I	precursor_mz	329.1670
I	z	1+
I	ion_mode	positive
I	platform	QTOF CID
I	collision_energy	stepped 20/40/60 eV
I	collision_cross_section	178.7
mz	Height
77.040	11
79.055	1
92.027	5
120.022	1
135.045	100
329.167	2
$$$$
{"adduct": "[M+H]+", "candidate_formulas": "C18H26ClFO2 (-2.5 ppm), C19H21FN2O2 (+3.1 ppm), C16H25ClF4 (+5.0 ppm), C9H25N6O5P (-8.2 ppm); 43 CHNOPSFCl formulas within 10 ppm", "formula": "C19H21FN2O2", "fragments": "135.045 C8H7O2+", "diagnostic_ions": "135.045 = methylenedioxybenzyl or methoxybenzoyl", "smiles": "COc1ccccc1C(=O)N1CCN(c2cccc(F)c2)CC1C"}
